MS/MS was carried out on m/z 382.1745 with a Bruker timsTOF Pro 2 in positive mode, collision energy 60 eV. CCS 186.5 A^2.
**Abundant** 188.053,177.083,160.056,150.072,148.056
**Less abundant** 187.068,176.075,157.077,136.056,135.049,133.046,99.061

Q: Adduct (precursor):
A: [M+H]+
Q: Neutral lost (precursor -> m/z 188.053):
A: C11H15FN2
Q: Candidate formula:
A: C19H22F3N3O2
Q: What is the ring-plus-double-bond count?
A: 9
Q: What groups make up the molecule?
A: amide, benzene ring, indole, aryl fluoride
Q: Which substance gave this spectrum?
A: N-(4,4-difluorocyclohexyl)-2-acetamido-3-(6-fluoro-1H-indol-3-yl)propanamide
Q: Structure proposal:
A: CC(=O)NC(Cc1c[nH]c2cc(F)ccc12)C(=O)NC1CCC(F)(F)CC1
